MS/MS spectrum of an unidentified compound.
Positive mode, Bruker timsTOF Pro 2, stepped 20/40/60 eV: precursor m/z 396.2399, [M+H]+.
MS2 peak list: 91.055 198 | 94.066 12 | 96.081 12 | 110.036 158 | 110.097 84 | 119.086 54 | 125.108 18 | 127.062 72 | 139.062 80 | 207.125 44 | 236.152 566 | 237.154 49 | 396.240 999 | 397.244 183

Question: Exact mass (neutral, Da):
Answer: 395.2321
Question: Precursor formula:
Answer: C22H30N5O2+
Question: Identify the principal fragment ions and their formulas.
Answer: 236.152 C11H18N5O+; 110.036 C4H4N3O+; 91.055 C7H7+
Question: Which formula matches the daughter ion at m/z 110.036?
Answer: C4H4N3O+
Question: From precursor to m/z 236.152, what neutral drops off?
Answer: C11H12O
Question: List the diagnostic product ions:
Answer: 91.055 = benzyl/tropylium
Question: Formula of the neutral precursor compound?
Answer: C22H29N5O2
Question: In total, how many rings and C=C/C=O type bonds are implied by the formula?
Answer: 11
Question: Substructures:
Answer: amide, benzene ring, pyrrolidine
Question: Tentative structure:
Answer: CCC(CC(=O)N1CCC2(CCN(C(=O)c3ncn(C)n3)C2)C1)c1ccccc1
